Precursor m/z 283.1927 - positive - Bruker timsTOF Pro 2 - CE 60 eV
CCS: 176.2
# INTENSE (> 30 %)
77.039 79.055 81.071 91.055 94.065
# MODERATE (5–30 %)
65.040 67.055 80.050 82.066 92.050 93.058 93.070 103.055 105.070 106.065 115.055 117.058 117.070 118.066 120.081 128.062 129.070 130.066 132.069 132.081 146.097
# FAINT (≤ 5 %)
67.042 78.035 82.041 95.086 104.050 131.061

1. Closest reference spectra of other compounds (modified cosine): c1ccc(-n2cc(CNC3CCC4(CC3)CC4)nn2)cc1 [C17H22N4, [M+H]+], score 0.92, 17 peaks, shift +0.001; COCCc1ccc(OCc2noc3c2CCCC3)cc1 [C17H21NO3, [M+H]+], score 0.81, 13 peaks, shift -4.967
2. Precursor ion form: [M+H]+
3. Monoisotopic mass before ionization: 282.1844
4. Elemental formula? C17H22N4
5. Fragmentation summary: 91.055 C7H7+, 79.055 C6H7+, 77.039 C6H5+
6. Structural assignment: C1C(NCc2cn(-c3ccccc3)nn2)CC12CCCC2
